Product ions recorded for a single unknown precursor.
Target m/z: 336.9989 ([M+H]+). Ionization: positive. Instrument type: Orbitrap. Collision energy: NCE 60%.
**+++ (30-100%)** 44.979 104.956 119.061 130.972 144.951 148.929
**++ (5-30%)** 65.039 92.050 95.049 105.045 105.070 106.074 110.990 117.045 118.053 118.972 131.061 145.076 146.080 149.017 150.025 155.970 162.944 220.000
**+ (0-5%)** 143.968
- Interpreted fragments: 144.951 C5H2ClOS+, 130.972 C5H4ClS+, 44.979 CHS+
- Elemental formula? C13H9ClN4OS2
- Present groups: ketone, thioether, benzene ring, thiophene, aryl chloride
- Structure, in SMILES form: c1ccccc1-n1nnnc1SCC(=O)c1ccc(Cl)s1
- Compound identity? 1-(5-chloro-2-thienyl)-2-[(1-phenyl-1H-tetraazol-5-yl)sulfanyl]ethanone
